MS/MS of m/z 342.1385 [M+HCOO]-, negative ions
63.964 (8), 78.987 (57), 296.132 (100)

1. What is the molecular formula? C15H23NO3S
2. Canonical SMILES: CC(C)(CNC(=O)CCS(C)(=O)=O)Cc1ccccc1
3. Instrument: Bruker timsTOF Pro 2
4. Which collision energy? 20/40/60 eV combined
5. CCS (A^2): 181.8
